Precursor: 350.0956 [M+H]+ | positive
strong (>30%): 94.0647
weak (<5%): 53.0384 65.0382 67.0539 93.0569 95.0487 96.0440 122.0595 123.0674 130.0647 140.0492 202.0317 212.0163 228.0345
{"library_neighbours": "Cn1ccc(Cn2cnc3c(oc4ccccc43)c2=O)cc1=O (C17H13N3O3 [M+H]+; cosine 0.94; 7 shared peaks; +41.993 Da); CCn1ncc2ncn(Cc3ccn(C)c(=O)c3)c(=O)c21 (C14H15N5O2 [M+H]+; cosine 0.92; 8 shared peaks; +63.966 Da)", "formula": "C19H15N3O2S", "fragments": "96.0440 C5H6NO+, 94.0647 C6H8N+", "rdbe": "14", "groups": "benzene ring; pyridine; thiophene; pyrimidine", "smiles": "Cn1ccc(Cn2cnc3cc(-c4ccccc4)sc3c2=O)cc1=O", "instrument": "Orbitrap ID-X", "collision_energy": "60% (normalized)"}
